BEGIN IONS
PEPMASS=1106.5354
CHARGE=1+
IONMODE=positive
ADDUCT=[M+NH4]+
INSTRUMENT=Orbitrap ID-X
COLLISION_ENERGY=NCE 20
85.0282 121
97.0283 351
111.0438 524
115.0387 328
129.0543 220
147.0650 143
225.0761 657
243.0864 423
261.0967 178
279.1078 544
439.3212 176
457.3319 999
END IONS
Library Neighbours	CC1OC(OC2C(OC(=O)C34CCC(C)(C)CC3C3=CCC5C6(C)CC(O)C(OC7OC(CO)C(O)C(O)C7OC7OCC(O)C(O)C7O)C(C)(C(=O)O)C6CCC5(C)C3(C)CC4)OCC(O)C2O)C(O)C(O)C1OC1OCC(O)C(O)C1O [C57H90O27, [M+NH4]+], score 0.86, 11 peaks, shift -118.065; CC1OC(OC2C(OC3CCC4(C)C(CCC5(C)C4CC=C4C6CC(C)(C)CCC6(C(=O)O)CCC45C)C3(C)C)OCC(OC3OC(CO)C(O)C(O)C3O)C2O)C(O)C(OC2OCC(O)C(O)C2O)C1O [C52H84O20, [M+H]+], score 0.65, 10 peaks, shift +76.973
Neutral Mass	1088.5040
Formula	C52H80O24
Fragments	279.1078 C11H19O8+; 261.0967 C11H17O7+; 243.0864 C11H15O6+; 147.0650 C6H11O4+; 129.0543 C6H9O3+; 115.0387 C5H7O3+; 97.0283 C5H5O2+; 85.0282 C4H5O2+
Np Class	Terpenoids / Triterpenoids
Smiles	CC1OC(OC2C(OC(=O)C34CCC(C)(C)CC3C3=CCC5C6(C)CC(O)C(OC7OC(C(=O)O)C(O)C(O)C7O)C(C)(C(=O)O)C6CCC5(C)C3(C)CC4)OCC(O)C2O)C(O)C(O)C1OC1OCC(O)C(O)C1O
Name	3-GluA-28-Xyl(1-4)Rha(1-2)Ara Medicagenic acid (NMR)
Main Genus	Medicago
